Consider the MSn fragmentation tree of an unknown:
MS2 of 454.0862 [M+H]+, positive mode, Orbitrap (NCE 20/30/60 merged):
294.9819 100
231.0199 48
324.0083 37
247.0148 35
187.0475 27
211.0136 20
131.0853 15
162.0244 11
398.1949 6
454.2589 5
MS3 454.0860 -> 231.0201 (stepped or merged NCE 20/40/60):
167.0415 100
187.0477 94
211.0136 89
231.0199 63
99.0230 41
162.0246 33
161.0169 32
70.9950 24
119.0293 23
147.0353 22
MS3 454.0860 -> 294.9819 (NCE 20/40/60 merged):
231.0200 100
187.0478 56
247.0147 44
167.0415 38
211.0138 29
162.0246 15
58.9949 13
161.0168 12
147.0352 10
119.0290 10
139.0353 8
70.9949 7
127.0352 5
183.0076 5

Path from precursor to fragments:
C20H19F3N3O2S2+ -(C11H13NO2S)-> C9H6F3N2S+
C20H19F3N3O2S2+ -(C11H13N)-> C9H6F3N2O2S2+
What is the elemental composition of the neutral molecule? C20H18F3N3O2S2. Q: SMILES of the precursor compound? Cc1sc(-c2cc(C(F)(F)F)[nH]n2)cc1S(=O)(=O)N1CC=C(c2ccccc2)CC1.
